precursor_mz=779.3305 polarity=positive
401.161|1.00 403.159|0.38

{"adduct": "[2M+Na]+", "formula": "C20H27ClN2O3", "instrument": "Bruker timsTOF Pro 2", "collision_energy": "20 eV", "ccs": "277.0"}
